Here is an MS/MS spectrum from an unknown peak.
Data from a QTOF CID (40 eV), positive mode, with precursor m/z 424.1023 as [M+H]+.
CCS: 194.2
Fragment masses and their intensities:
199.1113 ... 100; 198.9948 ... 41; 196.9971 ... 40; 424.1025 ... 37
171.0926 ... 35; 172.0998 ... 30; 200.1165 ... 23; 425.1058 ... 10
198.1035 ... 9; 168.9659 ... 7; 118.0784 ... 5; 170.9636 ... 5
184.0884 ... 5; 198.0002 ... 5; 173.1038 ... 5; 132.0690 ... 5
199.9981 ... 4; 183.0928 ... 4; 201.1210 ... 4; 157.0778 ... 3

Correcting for [M+H]+, the parent compound comes out at 424.1023 - 1.0073 = 423.0950 Da.
Elemental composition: C22H22BrN3O, +0.9 ppm, RDBE 13.
Main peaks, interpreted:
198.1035 C12H12N3+, loss of C10H11BrO
196.9971 C9H10Br+, loss of C13H13N3O
184.0884 C11H10N3+, loss of C11H13BrO
183.0928 C12H11N2+, loss of C10H12BrNO
172.0998 C11H12N2+, loss of C11H11BrNO
171.0926 C11H11N2+, loss of C11H12BrNO
118.0784 C9H10+, loss of C13H13BrN3O
The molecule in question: 2-(3-bromophenyl)-2-methyl-1-(4-{1H-pyrrolo[2,3-b]pyridin-4-yl}-1,2,3,6-tetrahydropyridin-1-yl)propan-1-one (C22H22BrN3O), SMILES CC(C)(C(=O)N1CC=C(c2ccnc3[nH]ccc23)CC1)c1cccc(Br)c1.
